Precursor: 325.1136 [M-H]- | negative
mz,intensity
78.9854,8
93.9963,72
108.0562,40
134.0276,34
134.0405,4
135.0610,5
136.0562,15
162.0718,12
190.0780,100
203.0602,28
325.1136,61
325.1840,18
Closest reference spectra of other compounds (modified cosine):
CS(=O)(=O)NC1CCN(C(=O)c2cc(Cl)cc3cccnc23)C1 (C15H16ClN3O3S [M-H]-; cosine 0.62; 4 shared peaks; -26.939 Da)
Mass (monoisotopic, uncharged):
326.1213
Formula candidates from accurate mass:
C12H21F2N2O4P (+0.5 ppm), C14H19FN4O2S (-1.2 ppm), C11H17F3N4O4 (+2.1 ppm), C16H20ClFN2O2 (+3.5 ppm); 24 CHNOPSFCl formulas within 5 ppm
Based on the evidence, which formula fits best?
C14H19FN4O2S
Give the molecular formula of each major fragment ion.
190.0780 C10H9FN3-, 108.0562 C5H6N3-, 93.9963 CH4NO2S-
In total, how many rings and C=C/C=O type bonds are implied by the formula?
7
Top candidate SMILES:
Cc1cc(F)ccc1Cn1cc(C(C)(C)NS(C)(=O)=O)nn1
MS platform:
Orbitrap ID-X
Collision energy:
20% (normalized)
